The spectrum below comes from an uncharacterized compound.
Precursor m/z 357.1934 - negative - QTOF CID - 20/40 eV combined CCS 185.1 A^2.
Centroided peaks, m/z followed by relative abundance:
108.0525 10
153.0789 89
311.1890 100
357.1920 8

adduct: [M+HCOO]-
formula: C18H24N4O
smiles: Cn1nccc1CNC(=O)NC1(Cc2ccccc2)CCCC1
